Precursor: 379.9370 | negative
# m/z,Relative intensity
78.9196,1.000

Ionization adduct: [M-H]-. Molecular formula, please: C12H13BrClNO4S. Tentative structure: O=C(O)C1CCN(S(=O)(=O)c2cccc(Cl)c2Br)CC1. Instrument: Bruker timsTOF Pro 2. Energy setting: 40 eV. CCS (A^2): 172.7.
